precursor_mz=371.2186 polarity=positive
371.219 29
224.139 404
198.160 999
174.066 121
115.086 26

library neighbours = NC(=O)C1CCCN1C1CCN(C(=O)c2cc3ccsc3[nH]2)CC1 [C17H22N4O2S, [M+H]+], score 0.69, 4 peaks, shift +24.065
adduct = [M+H]+
neutral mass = 370.2117
formula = C19H26N6O2
precursor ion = C19H27N6O2+
fragments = 224.139 C11H18N3O2+; 198.160 C10H20N3O+; 174.066 C9H8N3O+
smiles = CCN1CCN(C2CCN(C(=O)Nc3ccc(C)c4cn[nH]c34)CC2)C1=O
instrument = Orbitrap ID-X
collision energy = NCE 20%
